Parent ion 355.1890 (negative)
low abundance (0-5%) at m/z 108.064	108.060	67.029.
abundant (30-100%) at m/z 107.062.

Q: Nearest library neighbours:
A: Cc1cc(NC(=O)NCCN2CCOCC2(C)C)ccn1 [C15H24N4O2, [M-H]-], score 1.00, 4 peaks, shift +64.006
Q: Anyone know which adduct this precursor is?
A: [M-H]-
Q: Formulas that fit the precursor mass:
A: C15H33O7P (-0.3 ppm), C18H24N6O2 (+0.6 ppm), C14H30ClFN4O3 (-7.8 ppm); 48 CHNOPSFCl formulas within 10 ppm
Q: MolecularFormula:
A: C18H24N6O2
Q: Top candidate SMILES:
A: CCn1ccnc(N2CCC(NC(=O)Nc3ccnc(C)c3)CC2)c1=O
Q: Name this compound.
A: 3-[1-(4-ethyl-3-oxo-3,4-dihydropyrazin-2-yl)piperidin-4-yl]-1-(2-methylpyridin-4-yl)urea
Q: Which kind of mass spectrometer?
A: Bruker timsTOF Pro 2
Q: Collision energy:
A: 60 eV
Q: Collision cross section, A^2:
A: 203.0
